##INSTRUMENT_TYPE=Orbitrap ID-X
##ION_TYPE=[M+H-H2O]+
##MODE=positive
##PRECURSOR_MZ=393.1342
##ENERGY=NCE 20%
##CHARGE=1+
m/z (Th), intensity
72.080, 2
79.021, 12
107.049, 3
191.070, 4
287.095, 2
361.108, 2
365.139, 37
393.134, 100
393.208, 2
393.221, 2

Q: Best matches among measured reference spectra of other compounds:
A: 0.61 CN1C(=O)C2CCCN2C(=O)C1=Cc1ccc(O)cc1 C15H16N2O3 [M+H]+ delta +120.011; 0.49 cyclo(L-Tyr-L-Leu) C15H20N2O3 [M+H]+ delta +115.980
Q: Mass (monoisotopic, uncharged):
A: 410.1366
Q: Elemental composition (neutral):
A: C23H22O7
Q: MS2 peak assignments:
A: 365.139 C22H21O5+, 191.070 C11H11O3+
Q: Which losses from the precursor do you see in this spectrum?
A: CO (carbon monoxide) to 365.139
Q: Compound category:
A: Isoflavonoids / Rotenoids
Q: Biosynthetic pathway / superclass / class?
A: Shikimates and Phenylpropanoids > Isoflavonoids
Q: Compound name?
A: Sarcolobine
Q: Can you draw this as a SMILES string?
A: COc1cc2c(cc1OC)C1(O)C(=O)c3ccc4c(c3OC1CO2)C1C(O4)C1(C)C
Q: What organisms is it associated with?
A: Sarcolobus globosus
